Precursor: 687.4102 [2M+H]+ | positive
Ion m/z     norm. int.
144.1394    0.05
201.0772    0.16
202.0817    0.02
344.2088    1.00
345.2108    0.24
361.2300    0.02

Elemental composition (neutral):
C18H25N5O2
Major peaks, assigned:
344.2088 C18H26N5O2+, 201.0772 C10H9N4O+, 144.1394 C8H18NO+
Annotation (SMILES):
CC(CO)C1CCN(C(=O)Nc2cnn(Cc3ccccn3)c2)CC1
Which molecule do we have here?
4-(1-hydroxypropan-2-yl)-N-{1-[(pyridin-2-yl)methyl]-1H-pyrazol-4-yl}piperidine-1-carboxamide
Which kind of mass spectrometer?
Bruker timsTOF Pro 2
CE:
40 eV
CCS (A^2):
259.8
